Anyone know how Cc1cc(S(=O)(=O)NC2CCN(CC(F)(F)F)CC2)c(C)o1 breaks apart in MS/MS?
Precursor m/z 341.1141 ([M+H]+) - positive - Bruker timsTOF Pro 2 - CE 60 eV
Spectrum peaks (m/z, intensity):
• 82.066[146]
• 83.011[302]
• 92.031[189]
• 110.022[999]
• 112.037[327]
• 124.037[95]
• 138.053[538]
• 166.084[309]
